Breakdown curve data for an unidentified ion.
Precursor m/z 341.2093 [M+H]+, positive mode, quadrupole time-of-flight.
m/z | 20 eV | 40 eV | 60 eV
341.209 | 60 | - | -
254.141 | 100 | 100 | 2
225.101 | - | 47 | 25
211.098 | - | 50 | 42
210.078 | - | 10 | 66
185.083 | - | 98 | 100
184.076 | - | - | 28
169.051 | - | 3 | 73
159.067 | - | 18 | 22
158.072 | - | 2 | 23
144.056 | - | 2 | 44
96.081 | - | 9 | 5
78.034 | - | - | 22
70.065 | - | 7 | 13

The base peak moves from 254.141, C14H16N5+, at the lowest energy to 185.083, C10H9N4+, at the highest.
FORMULA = C18H24N6O
SMILES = CC(C)NC(=O)C(C)N1CCN(c2nc3ccccn3c2C#N)CC1
NAME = 2-(4-{3-cyanoimidazo[1,2-a]pyridin-2-yl}piperazin-1-yl)-N-(propan-2-yl)propanamide
